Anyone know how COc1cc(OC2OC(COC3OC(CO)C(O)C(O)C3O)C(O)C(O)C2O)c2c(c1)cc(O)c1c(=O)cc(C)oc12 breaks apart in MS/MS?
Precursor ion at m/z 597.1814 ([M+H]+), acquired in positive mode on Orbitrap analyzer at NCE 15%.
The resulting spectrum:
| m/z | rel. int. |
|---|---|
| 273.0758 | 100 |
| 435.1283 | 82 |
| 597.1803 | 9 |
